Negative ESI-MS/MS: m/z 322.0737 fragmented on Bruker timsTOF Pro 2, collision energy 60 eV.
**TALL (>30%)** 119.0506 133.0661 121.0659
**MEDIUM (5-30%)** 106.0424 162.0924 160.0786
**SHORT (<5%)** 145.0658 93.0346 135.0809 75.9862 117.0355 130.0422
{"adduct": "[M-H]-", "neutral_mass": "323.0803", "candidate_formulas": "C8H20ClFN3O5P (-1.0 ppm), C13H16F3NO3S (+2.1 ppm), C7H17Cl2F2N7O (-9.3 ppm); 67 CHNOPSFCl formulas within 10 ppm", "formula": "C13H16F3NO3S", "smiles": "CC1c2ccccc2OC1CNS(=O)(=O)CCC(F)(F)F"}
